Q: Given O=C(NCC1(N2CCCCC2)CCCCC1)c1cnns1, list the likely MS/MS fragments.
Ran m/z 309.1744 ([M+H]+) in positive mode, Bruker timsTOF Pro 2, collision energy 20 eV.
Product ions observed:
strong (>30%): 86.0965 [C5H12N+] 196.0798 281.1686 309.1747 [C15H25N4OS+]
medium (5-30%): 95.0856 [C7H11+] 163.0993 179.0533 224.0858 [C10H14N3OS+] 283.1669
weak (<5%): 144.0838 151.0584
CCS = 172.3
